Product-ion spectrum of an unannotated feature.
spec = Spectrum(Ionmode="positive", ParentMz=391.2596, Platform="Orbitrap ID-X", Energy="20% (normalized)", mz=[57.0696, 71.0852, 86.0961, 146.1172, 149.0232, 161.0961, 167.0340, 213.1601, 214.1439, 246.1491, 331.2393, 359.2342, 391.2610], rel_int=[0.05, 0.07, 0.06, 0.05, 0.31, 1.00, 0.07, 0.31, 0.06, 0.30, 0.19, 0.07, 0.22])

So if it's [M+H]+, the molecule itself is 391.2596 - 1.0073 = 390.2523 Da.
Against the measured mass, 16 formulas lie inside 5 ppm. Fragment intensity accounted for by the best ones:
C15H34N8O2S -0.6 ppm, 37%
C22H34N2O4 +1.2 ppm, 100%
C17H35ClN6O2 +3.4 ppm, 46%
C17H35ClN6O2 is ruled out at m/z 214.1439, a fragment that C22H34N2O4 explains as C11H20NO3+.
We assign C22H34N2O4, which fits the MS/MS peaks best (+1.2 ppm; RDBE = 7).
Fragment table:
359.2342 C21H31N2O3+, loss of methanol (CH4O)
331.2393 C20H31N2O2+, loss of C2H4O2
246.1491 C15H20NO2+, loss of C7H15NO2
214.1439 C11H20NO3+, loss of C11H15NO
213.1601 C11H21N2O2+, loss of C11H14O2
161.0961 C11H13O+, loss of C11H22N2O3
71.0852 C5H11+, loss of C17H24N2O4
Candidate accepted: COC(=O)C(CC(C)C)NC(=O)CCCNC(=O)c1ccc(C(C)(C)C)cc1, C22H34N2O4.
